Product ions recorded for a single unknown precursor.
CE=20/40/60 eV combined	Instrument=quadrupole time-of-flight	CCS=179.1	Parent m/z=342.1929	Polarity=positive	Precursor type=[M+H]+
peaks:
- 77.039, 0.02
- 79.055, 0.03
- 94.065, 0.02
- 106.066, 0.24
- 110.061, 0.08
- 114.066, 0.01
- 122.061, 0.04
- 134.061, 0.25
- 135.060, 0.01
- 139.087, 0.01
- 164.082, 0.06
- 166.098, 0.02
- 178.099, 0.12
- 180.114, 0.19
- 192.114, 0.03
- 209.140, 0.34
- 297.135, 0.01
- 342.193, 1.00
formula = C18H23N5O2
smiles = C(=O)(Cc1cnccc1C)N1CCC(c2cc(O)nc(N(C)C)n2)C1
